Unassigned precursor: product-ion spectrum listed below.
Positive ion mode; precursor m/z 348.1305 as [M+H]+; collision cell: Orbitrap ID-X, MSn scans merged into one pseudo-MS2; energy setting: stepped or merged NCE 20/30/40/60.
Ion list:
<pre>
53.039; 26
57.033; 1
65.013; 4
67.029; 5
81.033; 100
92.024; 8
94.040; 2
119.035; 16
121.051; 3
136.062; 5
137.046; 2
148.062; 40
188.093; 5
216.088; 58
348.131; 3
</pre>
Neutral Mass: 347.1230
Precursor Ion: C15H18N5O5+
Fragments: 216.088 C10H10N5O+, 148.062 C6H6N5+, 119.035 C5H3N4+, 81.033 C5H5O+, 53.039 C4H5+
Neutral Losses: C5H8O4 (an anhydropentose) to 216.088
Diagnostic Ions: 136.062 = protonated adenine
Formula: C15H17N5O5
Rdbe: 10
Class: Nucleosides, nucleotides, and analogues > Purine nucleosides
Np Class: Alkaloids / Pseudoalkaloids / Purine alkaloids
Groups: alcohol; furan; imidazole; pyrimidine
Name: Kinetin riboside
Smiles: OCC1OC(n2cnc3c(NCc4ccco4)ncnc32)C(O)C1O
Main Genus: Cocos
